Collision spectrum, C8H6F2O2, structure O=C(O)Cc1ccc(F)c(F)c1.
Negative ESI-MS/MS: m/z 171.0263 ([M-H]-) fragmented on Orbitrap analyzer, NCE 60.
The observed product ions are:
87.0235	999	C7H3-
107.0297	938	C7H4F-
127.0357	150
